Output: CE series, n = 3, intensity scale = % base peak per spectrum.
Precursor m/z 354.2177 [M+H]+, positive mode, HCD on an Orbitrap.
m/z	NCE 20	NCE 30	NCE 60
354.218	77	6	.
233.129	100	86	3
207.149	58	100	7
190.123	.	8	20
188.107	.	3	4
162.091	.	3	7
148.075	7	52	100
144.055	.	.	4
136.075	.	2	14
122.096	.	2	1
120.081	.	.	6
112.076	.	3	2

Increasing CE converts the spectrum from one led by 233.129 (C13H17N2O2+) to one led by 148.075 (C9H10NO+).
- Major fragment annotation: 233.129 C13H17N2O2+, 207.149 C12H19N2O+, 190.123 C12H16NO+, 148.075 C9H10NO+, 136.075 C8H10NO+
- Neutral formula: C21H27N3O2
- Elucidated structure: COc1ccccc1N1CCC(CNC(=O)c2cc3c([nH]2)CCCC3)C1
